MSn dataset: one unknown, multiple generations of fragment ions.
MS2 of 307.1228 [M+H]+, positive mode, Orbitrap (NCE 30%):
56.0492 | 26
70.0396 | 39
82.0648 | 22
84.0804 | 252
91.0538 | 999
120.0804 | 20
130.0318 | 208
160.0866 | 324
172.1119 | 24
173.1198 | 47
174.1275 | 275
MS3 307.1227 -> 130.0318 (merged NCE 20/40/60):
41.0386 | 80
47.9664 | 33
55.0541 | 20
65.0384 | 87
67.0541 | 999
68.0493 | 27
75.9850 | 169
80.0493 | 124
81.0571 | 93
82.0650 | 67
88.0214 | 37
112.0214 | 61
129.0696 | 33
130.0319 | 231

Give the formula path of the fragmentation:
C14H19N4O2S+ -(C9H11N3O)-> C5H8NOS+
Formula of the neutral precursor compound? C14H18N4O2S. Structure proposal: O=S(=O)(Cc1ccccc1)N1CCC(n2ccnn2)CC1.
